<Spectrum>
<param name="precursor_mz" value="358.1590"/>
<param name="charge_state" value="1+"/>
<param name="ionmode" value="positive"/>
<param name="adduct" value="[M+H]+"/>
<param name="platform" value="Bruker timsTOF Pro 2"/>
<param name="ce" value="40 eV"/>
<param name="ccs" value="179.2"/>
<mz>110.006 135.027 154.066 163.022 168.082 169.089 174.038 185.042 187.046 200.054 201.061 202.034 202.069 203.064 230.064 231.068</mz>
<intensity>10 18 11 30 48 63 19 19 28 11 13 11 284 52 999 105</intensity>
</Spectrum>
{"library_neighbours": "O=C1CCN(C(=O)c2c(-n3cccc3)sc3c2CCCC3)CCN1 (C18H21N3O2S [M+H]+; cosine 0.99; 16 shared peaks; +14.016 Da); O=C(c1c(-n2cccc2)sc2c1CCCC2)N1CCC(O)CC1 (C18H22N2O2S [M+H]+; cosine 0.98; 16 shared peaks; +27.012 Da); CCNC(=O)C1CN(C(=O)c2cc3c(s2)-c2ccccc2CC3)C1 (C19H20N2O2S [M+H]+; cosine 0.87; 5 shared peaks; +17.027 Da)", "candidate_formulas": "C19H23N3O2S (+1.8 ppm), C21H24ClNO2 (+6.1 ppm), C11H24FN5O5S (+9.8 ppm); 68 CHNOPSFCl formulas within 10 ppm", "formula": "C19H23N3O2S", "fragments": "230.064 C13H12NOS+; 203.064 C11H11N2S+; 202.069 C12H12NS+", "smiles": "CN1CCCN(C(=O)c2c(-n3cccc3)sc3c2CCCC3)CC1=O"}
